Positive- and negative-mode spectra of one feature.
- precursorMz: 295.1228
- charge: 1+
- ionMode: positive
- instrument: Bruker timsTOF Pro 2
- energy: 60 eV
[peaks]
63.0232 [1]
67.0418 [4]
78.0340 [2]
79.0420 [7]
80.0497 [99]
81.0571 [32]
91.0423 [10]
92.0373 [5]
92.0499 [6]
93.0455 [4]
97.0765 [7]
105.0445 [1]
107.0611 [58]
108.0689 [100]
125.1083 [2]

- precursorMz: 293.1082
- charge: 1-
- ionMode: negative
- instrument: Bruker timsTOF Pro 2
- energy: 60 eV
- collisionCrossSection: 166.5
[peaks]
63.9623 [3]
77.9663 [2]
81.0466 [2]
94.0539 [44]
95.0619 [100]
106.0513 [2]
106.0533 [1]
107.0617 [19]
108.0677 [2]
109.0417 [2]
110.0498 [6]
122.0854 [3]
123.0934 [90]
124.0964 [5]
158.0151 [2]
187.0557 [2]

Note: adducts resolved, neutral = 294.1155 from 295.1228 as [M+H]+, 294.1155 from 293.1082 as [M-H]-.
FORMULA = C13H18N4O2S
FRAGMENTS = from the [M-H]- precursor, 123.0934 C7H11N2-; 107.0617 C6H7N2-; 95.0619 C5H7N2-; 94.0539 C5H6N2-
SMILES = CCn1nc(C)c(S(=O)(=O)Nc2cccnc2C)c1C
